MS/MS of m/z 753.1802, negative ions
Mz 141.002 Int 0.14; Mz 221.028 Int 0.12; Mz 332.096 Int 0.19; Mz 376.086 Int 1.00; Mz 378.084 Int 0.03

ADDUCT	[2M-H]-
NEUTRAL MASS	377.0933
FORMULA	C18H19NO6S
FRAGMENTS	376.086 C18H18NO6S-; 332.096 C17H18NO4S-; 141.002 C6H5O2S-
SMILES	O=C(O)C1CCCN(C(=O)c2occc2CS(=O)(=O)c2ccccc2)C1
NAME	1-{3-[(benzenesulfonyl)methyl]furan-2-carbonyl}piperidine-3-carboxylic acid
INSTRUMENT	Bruker timsTOF Pro 2
COLLISION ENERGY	stepped 20/40/60 eV
CCS	256.1
